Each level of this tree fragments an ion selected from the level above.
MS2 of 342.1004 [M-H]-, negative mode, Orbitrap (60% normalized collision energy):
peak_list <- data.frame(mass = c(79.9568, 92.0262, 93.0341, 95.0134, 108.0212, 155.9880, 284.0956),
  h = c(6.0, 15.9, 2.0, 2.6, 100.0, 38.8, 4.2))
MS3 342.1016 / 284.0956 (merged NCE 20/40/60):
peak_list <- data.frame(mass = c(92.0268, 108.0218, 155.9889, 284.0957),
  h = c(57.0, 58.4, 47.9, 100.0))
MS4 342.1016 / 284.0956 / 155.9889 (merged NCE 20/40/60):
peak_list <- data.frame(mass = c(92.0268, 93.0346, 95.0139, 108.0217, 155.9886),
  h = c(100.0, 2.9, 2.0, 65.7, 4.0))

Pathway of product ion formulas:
C15H20NO6S-, minus C2H2O2 gives C13H18NO4S-, minus C7H14NO gives C6H4O3S-
Q: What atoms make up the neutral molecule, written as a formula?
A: C15H21NO6S
Q: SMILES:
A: CN(CC1CCOCC1)S(=O)(=O)c1ccc(OCC(=O)O)cc1
